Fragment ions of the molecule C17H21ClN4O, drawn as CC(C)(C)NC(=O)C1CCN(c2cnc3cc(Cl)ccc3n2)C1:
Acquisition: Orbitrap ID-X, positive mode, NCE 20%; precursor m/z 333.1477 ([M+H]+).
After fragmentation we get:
**LARGE [above 30% of base peak]** 333.148 [C17H22ClN4O+]
**MEDIUM [5-30%]** 277.085 [C13H14ClN4O+]	260.059 [C13H11ClN3O+]
